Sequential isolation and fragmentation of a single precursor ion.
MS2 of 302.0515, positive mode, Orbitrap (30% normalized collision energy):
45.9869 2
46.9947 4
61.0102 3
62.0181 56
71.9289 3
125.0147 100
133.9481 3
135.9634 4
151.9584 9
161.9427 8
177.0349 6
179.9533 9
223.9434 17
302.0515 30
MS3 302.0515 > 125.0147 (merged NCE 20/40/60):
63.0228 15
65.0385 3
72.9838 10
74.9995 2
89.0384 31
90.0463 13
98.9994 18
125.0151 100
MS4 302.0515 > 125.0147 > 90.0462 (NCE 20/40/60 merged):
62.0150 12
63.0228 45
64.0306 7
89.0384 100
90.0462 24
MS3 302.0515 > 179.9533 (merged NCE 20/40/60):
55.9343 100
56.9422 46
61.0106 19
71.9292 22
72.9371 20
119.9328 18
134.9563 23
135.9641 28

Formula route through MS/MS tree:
C15H13ClN3S+ -(C8H7N3S)-> C7H6Cl+ -(Cl)-> C7H6+
adduct: [M+H]+
formula: C15H12ClN3S
smiles: Clc1cccc(CSc2ncn(-c3ccccc3)n2)c1
